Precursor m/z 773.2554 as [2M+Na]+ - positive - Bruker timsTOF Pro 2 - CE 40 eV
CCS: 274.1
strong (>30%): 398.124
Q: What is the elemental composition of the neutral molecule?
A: C20H17N5O3
